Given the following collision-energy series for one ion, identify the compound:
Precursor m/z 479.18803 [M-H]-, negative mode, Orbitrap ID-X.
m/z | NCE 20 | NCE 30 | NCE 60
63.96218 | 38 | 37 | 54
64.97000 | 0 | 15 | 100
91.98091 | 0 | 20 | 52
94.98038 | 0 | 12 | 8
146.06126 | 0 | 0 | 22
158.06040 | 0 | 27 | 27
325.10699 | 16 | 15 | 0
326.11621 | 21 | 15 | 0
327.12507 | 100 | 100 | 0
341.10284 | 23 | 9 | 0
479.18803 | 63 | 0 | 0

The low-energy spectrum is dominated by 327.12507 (C20H15N4O-), the high-energy spectrum by 64.97000 (HO2S-).
{"formula": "C24H28N6O3S", "smiles": "c1cc(CS(=O)(=O)NCCN(C)C)cc(Nc2nccc(Oc3ccc4[nH]c(C)cc4c3)n2)c1", "name": "Sulfatinib"}
